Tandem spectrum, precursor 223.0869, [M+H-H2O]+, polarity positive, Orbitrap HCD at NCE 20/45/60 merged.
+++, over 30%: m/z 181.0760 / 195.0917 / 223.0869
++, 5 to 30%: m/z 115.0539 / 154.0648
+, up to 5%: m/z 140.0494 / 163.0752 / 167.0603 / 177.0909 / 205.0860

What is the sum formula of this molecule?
C14H12N2O2
Annotate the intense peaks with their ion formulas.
195.0917 C13H11N2+, 181.0760 C12H9N2+, 167.0603 C11H7N2+
Determine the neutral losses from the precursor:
CO (carbon monoxide) to 195.0917
Molecule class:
Alkaloids and derivatives > Harmala alkaloids
Biosynthetic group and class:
Alkaloids; Tryptophan alkaloids
Groups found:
carboxylic acid; benzene ring; pyridine; indole
Assigned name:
3-(9H-pyrido(3,4-b)indol-1-yl)propanoic acid
Elucidated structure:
c12ccccc1[nH]c1c(CCC(=O)O)nccc12
